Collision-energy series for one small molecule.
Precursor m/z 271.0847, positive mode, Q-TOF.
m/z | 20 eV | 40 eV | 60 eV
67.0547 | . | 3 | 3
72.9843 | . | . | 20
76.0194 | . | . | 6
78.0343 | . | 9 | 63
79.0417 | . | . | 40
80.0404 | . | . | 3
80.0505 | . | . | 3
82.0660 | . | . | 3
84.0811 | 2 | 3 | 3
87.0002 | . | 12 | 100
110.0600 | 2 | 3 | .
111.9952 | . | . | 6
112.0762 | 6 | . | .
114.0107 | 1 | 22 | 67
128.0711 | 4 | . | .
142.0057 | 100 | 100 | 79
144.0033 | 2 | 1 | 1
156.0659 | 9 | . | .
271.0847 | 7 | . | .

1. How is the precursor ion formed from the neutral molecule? [M+H]+
2. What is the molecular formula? C12H15ClN2O3
3. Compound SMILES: c1c(Cl)cc(C(=O)N2CCC(C(=O)O)CC2)n1C
4. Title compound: 1-(4-chloro-1-methyl-1H-pyrrole-2-carbonyl)piperidine-4-carboxylic acid
